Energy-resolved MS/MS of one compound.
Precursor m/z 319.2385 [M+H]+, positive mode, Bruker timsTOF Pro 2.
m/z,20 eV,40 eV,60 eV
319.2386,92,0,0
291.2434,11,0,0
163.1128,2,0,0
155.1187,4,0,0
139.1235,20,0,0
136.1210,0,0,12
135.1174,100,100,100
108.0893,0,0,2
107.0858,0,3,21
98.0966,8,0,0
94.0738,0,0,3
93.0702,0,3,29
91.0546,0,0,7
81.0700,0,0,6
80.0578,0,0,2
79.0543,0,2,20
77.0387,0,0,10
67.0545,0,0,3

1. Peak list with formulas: 291.2434 C18H31N2O+; 139.1235 C8H15N2+; 135.1174 C10H15+; 107.0858 C8H11+; 93.0702 C7H9+; 79.0543 C6H7+
2. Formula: C19H30N2O2
3. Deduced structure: CC(=O)NCC1CCN(C(=O)C23CC4CC(CC(C4)C2)C3)CC1
4. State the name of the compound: N-{[1-(adamantane-1-carbonyl)piperidin-4-yl]methyl}acetamide
